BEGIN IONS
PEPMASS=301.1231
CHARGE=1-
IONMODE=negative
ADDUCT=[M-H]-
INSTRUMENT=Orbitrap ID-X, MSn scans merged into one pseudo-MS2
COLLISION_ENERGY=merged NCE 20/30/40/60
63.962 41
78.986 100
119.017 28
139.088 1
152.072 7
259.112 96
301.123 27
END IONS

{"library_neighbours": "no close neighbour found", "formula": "C13H22N2O4S", "precursor_ion": "C13H21N2O4S-", "neutral_losses": "C2H2O (ketene) to 259.112", "name": "1-acetyl-N-[(1-methanesulfonylcyclopropyl)methyl]piperidine-2-carboxamide", "smiles": "C1CC1(CNC(=O)C1CCCCN1C(C)=O)S(C)(=O)=O"}
